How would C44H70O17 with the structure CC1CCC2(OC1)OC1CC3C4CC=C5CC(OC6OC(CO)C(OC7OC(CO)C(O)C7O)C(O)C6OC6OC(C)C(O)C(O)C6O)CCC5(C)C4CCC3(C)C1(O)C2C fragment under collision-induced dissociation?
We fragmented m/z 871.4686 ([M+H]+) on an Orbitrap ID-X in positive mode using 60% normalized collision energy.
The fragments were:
strong (>30%): 85.0280 [C4H5O2+] 71.0488 [C4H7O+] 213.1636
medium (5-30%): 157.1007 81.0696 [C6H9+] 83.0488 [C5H7O+] 69.0331 [C4H5O+] 111.0436 [C6H7O2+] 97.0280 [C5H5O2+] 171.1167 105.0696 [C8H9+] 69.0696 [C5H9+] 131.0853 57.0332 [C3H5O+] 251.1793 145.1009 121.1009 107.0853 [C8H11+] 93.0696 [C7H9+] 133.1010
